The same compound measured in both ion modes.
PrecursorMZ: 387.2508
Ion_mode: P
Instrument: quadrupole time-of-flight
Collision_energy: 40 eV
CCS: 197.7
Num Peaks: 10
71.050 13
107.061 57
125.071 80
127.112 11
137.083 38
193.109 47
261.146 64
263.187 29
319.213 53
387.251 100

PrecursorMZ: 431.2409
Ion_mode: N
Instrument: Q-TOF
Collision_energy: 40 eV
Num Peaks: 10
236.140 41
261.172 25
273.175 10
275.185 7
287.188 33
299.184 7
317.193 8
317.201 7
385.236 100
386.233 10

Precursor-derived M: 386.2435 from 387.2508 as [M+H]+; 386.2427 from 431.2409 as [M+HCOO]-.
Elemental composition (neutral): C20H30N6O2
Main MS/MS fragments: from the [M+HCOO]- precursor, 385.236 C20H29N6O2-, 317.201 C17H25N4O2-, 287.188 C16H23N4O-, 261.172 C14H21N4O-, 236.140 C12H18N3O2-
Identify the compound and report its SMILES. CC(C)C1OCCCC1Nc1ccnc(N2CCOC(Cn3cccn3)C2)n1
